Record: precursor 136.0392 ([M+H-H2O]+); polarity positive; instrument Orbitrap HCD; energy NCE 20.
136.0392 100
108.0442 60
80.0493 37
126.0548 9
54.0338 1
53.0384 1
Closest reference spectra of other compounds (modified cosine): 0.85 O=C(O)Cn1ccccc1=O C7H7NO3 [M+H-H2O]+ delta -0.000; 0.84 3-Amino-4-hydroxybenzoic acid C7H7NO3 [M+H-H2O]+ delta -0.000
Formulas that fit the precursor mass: C7H7NO3 (-0.7 ppm), C5H9F2NS (+0.7 ppm)
Write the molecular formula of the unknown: C7H7NO3
Determine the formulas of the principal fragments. 108.0442 C6H6NO+; 80.0493 C5H6N+
To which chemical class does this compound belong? Benzenoids > Benzene and substituted derivatives > Benzoic acids and derivatives
NPClassifier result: Amino acids and Peptides / Small peptides / Aminoacids
Structural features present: carboxylic acid; phenol; aniline nitrogen; benzene ring
Write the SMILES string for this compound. Nc1c(O)cccc1C(=O)O
Proper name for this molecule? 2-Amino-3-hydroxybenzoic acid
